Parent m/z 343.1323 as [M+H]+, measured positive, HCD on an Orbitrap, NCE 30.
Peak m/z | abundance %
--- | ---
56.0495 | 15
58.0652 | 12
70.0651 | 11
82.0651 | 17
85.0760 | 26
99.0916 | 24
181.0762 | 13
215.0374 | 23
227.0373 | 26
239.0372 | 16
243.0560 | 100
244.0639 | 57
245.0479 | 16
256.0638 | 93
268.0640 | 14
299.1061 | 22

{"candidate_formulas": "C18H19ClN4O (+0.8 ppm), C21H20F2S (-1.0 ppm), C15H19F5O3 (-1.2 ppm), C14H20FN4O3P (-2.0 ppm), C8H20ClFN10S (-4.5 ppm); 38 CHNOPSFCl formulas within 5 ppm", "formula": "C18H19ClN4O", "precursor_ion": "C18H20ClN4O+", "fragments": "256.0638 C14H11ClN3+; 244.0639 C13H11ClN3+; 227.0373 C13H8ClN2+; 99.0916 C5H11N2+; 85.0760 C4H9N2+", "rdbe": "11", "class": "Dibenzodiazepines", "smiles": "C[N+]1([O-])CCN(C2=Nc3cc(Cl)ccc3Nc3ccccc32)CC1", "name": "Clozapine N-oxide"}
